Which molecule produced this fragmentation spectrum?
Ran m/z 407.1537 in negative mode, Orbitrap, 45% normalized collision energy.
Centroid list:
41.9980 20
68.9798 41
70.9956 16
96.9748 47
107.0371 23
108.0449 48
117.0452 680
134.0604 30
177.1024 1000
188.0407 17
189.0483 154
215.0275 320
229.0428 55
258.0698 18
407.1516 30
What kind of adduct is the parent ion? [M-H]-
Formula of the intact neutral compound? C22H24N4O2S
Top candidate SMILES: COc1ccccc1N1CCN(C(=O)Cc2csc(Nc3ccccc3)n2)CC1
